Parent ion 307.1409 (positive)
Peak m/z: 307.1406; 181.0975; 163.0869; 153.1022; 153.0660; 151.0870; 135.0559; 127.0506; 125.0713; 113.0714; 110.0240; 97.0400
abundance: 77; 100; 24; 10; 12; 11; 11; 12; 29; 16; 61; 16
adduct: [M+H]+
formula: C14H18N4O4
precursor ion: C14H19N4O4+
fragments: 181.0975 C9H13N2O2+, 125.0713 C6H9N2O+, 110.0240 C5H4NO2+
groups: amide, pyrazole
smiles: CCn1cc(OC2COCC2NC(=O)c2cc(C)on2)cn1
instrument: Bruker timsTOF Pro 2
collision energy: 20/40/60 eV combined
ccs: 169.7
